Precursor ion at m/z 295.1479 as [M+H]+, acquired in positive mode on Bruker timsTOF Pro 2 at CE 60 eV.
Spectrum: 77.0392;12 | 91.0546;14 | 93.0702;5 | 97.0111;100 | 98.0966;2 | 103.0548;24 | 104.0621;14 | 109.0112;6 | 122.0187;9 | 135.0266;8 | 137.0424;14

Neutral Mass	294.1402
Precursor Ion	C15H23N2O2S+
Fragments	137.0424 C8H9S+; 135.0266 C8H7S+; 122.0187 C7H6S+; 109.0112 C6H5S+; 97.0111 C5H5S+; 77.0392 C6H5+
Formula	C15H22N2O2S
Rdbe	6
Groups	alcohol; urea; piperidine; thiophene
Smiles	CC1C(O)CCCN1C(=O)NC(c1cccs1)C1CC1
